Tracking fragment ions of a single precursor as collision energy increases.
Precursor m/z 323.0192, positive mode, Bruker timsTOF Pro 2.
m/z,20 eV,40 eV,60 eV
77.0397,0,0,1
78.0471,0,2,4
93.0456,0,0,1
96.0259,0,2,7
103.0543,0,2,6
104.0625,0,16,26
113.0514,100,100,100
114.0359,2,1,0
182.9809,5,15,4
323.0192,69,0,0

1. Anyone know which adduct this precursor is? [M+H]+
2. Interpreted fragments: 182.9809 C8H8Br+; 113.0514 C5H6FN2+; 104.0625 C8H8+
3. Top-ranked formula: C14H12BrFN2O
4. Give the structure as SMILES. c1(Br)ccc(C(C)C(=O)Nc2ccncc2F)cc1
